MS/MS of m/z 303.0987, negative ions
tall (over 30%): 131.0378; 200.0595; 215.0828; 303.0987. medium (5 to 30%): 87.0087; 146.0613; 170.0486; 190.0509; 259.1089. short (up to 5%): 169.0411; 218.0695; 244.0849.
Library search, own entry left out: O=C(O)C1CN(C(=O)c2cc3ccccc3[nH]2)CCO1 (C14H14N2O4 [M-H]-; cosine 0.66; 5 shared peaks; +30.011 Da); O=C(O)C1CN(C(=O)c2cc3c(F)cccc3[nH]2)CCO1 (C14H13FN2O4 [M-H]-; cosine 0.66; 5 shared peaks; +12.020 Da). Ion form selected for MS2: [M-H]-. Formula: C15H16N2O5. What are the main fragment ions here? 259.1089 C14H15N2O3-, 218.0695 C11H10N2O3-, 215.0828 C12H11N2O2-, 200.0595 C11H8N2O2-, 170.0486 C10H6N2O-, 146.0613 C9H8NO-, 131.0378 C8H5NO-, 87.0087 C3H3O3-. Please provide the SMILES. COc1ccc2[nH]c(C(=O)N3CCOC(C(=O)O)C3)cc2c1. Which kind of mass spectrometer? Bruker timsTOF Pro 2. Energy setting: 20/40/60 eV combined. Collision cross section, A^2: 171.7.
